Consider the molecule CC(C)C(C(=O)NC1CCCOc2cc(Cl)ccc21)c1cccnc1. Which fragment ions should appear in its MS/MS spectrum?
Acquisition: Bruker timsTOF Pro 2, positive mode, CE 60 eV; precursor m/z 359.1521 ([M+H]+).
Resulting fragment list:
92.050(13%)
93.058(10%)
115.055(5%)
117.071(10%)
120.045(83%)
120.081(100%)
125.016(35%)
131.050(13%)
134.097(5%)
135.056(14%)
136.064(25%)
141.011(9%)
145.066(17%)
146.073(33%)
162.092(4%)
179.118(10%)
